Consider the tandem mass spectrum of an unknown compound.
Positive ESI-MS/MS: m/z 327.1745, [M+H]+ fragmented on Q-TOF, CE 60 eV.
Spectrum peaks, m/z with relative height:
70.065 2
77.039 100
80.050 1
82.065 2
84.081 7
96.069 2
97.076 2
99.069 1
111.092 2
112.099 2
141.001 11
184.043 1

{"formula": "C16H26N2O3S", "smiles": "CC1(C)CC(NCCNS(=O)(=O)c2ccccc2)C(C)(C)O1"}
